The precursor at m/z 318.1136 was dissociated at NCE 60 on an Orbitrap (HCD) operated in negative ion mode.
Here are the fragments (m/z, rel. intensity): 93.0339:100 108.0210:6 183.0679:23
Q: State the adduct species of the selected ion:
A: [M-H]-
Q: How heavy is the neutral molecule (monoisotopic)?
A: 319.1208
Q: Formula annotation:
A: C20H17NO3
Q: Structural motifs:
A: amide, benzene ring
Q: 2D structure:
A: c1cccc(Oc2ccc(NC(=O)COc3ccccc3)cc2)c1
Q: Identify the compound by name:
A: 2-phenoxy-N-(4-phenoxyphenyl)acetamide
